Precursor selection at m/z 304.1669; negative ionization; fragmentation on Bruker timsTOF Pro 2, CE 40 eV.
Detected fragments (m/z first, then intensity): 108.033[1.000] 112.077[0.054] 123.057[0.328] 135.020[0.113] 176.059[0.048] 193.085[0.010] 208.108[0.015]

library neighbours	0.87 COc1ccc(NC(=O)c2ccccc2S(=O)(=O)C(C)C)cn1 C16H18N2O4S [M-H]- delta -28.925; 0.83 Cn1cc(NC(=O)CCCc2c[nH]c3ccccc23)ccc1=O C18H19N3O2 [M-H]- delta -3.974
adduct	[M-H]-
formula	C16H23N3O3
precursor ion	C16H22N3O3-
fragments	176.059 C9H8N2O2-, 135.020 C6H3N2O2-, 123.057 C6H7N2O-, 112.077 C6H10NO-, 108.033 C5H4N2O-
groups	amide; methoxy; pyridine
smiles	COc1ccc(NC(=O)CC(C)NC(=O)C2CCCC2)cn1
name	3-(cyclopentylformamido)-N-(6-methoxypyridin-3-yl)butanamide
